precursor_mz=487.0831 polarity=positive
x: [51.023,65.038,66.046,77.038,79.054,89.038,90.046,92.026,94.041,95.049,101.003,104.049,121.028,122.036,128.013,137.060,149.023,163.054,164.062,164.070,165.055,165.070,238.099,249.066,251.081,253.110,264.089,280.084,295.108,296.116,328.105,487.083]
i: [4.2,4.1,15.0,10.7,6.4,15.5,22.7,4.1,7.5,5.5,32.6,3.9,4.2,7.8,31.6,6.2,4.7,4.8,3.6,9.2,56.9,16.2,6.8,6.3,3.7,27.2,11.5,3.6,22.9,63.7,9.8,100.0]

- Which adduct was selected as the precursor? [M+H]+
- Assigned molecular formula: C22H19ClN4O5S
- Library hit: N-(5-CHLOROPYRIDIN-2-YL)-5-[5-(3,4-DIMETHOXYPHENYL)-1,3,4-OXADIAZOL-2-YL]-2-METHYLBENZENE-1-SULFONAMIDE
- Translate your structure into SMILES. COc1ccc(-c2nnc(-c3ccc(C)c(S(=O)(=O)Nc4ccc(Cl)cn4)c3)o2)cc1OC
- Instrument: Orbitrap ID-X, MSn scans merged into one pseudo-MS2
- CE: NCE 20/40/45/60 merged
